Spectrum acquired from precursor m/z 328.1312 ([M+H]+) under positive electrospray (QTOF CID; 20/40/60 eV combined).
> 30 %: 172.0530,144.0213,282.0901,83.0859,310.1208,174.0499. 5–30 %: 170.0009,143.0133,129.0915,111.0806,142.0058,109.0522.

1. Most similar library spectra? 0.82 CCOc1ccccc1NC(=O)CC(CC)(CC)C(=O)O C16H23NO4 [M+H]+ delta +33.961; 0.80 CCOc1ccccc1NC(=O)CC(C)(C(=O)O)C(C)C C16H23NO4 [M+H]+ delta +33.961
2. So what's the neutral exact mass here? 327.1237
3. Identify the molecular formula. C16H22ClNO4
4. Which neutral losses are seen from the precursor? H2O (water) to 310.1208, C2H6O (ethanol) to 282.0901
5. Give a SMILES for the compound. CCOc1c(Cl)cccc1NC(=O)CC(CC)(CC)C(=O)O
6. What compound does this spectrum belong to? 3-[(3-chloro-2-ethoxyphenyl)carbamoyl]-2,2-diethylpropanoic acid
